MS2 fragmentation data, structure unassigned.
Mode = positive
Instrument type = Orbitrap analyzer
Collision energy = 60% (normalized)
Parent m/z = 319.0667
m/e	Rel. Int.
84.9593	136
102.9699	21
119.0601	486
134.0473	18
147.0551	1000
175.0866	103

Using [M+H]+, the arithmetic 319.0667 - 1.0073 gives 318.0594 Da for M.
Of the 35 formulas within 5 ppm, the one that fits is C16H15ClN2OS (+0.2 ppm, RDBE 10).
Formulas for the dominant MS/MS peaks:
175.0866 C10H11N2O+, loss of C6H5ClS
147.0551 C8H7N2O+, loss of C8H9ClS
119.0601 C7H7N2+, loss of C9H9ClOS
It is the C16H15ClN2OS compound drawn as O=c1[nH]c2ccccc2n1CCCSc1ccc(Cl)cc1.
